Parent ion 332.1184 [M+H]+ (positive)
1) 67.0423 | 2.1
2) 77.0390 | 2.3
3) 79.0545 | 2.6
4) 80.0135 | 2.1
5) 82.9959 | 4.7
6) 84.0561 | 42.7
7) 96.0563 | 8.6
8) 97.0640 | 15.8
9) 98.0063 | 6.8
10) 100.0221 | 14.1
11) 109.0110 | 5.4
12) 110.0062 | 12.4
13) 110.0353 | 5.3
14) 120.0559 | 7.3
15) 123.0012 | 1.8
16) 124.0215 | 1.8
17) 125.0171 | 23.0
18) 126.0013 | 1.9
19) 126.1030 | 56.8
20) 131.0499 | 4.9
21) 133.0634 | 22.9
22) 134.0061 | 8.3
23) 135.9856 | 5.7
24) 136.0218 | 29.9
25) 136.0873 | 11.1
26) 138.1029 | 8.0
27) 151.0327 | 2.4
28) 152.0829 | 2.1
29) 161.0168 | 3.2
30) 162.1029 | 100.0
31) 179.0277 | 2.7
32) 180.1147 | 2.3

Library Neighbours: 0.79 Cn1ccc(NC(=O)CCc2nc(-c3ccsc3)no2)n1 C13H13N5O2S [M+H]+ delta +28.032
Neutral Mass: 331.1103
Formula: C15H17N5O2S
Rdbe: 10
Smiles: CCCc1cc(NC(=O)CCc2nc(-c3ccsc3)no2)n[nH]1
Instrument: Bruker timsTOF Pro 2
Collision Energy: 60 eV
Ccs: 181.3
